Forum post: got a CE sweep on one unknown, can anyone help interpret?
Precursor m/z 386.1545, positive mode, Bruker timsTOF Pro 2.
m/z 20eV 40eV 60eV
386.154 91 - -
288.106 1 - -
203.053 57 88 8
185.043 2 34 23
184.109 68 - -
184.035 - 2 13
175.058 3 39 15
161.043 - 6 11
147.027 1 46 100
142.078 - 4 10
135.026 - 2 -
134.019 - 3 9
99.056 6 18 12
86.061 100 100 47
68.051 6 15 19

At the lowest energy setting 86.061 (C4H8NO+) is the base peak; at the highest, 147.027 (C9H7S+) is.
{"adduct": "[M+H]+", "fragments": "203.053 C12H11OS+; 185.043 C12H9S+; 184.109 C8H14N3O2+; 184.035 C12H8S+; 175.058 C11H11S+; 161.043 C10H9S+; 147.027 C9H7S+; 99.056 C4H7N2O+", "formula": "C20H23N3O3S", "smiles": "CCc1nnc(C2CC(O)CN2C(=O)CCCc2csc3ccccc23)o1"}
